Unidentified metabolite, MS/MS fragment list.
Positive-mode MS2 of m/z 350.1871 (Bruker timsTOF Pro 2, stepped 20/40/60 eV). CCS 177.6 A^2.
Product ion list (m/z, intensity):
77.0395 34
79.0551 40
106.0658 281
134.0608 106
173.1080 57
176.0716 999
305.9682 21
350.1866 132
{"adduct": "[M+H]+", "precursor_ion": "C21H24N3O2+", "fragments": "176.0716 C10H10NO2+; 173.1080 C11H13N2+; 134.0608 C8H8NO+; 106.0658 C7H8N+; 79.0551 C6H7+", "diagnostic_ions": "77.0395 = phenyl", "formula": "C21H23N3O2", "groups": "amide; aniline nitrogen; benzene ring", "smiles": "CC(=O)NCc1cccc(C(=O)N2CCN(C3CC3)c3ccccc32)c1"}
